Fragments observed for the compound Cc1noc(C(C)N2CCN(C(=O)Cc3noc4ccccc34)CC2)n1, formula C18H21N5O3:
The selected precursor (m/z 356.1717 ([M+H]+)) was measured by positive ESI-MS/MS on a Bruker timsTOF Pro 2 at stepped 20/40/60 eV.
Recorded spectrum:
m/z Abundance assignment
272.1398 100 C15H18N3O2+
113.1078 19 C6H13N2+
229.0976 11 C13H13N2O2+
160.0398 7 C9H6NO2+
132.0449 7 C8H6NO+
139.0869 3 C7H11N2O+
203.0819 3 C11H11N2O2+
97.0769 3 C5H9N2+
70.0658 3 C4H8N+
